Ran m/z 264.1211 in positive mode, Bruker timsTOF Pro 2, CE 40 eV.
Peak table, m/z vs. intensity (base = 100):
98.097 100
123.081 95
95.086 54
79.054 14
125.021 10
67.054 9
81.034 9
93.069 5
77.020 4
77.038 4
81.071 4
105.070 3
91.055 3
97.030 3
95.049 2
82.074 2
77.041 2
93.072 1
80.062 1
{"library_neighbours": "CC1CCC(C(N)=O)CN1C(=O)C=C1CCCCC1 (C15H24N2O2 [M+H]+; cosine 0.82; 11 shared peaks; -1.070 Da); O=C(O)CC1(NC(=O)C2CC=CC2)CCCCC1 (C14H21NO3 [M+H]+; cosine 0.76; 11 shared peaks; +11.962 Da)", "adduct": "[M+H-H2O]+", "formula": "C12H18F3NO3", "precursor_ion": "C12H17F3NO2+", "rdbe": "3", "smiles": "O=C(O)CC1(NC(=O)CCC(F)(F)F)CCCCC1"}
